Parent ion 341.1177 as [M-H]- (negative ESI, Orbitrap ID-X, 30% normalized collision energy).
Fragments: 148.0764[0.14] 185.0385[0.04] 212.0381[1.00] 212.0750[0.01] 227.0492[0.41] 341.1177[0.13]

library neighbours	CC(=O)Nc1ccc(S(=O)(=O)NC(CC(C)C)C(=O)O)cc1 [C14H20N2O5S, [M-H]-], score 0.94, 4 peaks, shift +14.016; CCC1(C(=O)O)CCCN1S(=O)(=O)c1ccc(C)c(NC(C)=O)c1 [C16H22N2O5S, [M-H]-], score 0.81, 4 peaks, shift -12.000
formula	C15H22N2O5S
fragments	227.0492 C9H11N2O3S-, 212.0381 C9H10NO3S-, 148.0764 C9H10NO-
smiles	CC(=O)Nc1cc(S(=O)(=O)NC(CC(C)C)C(=O)O)ccc1C
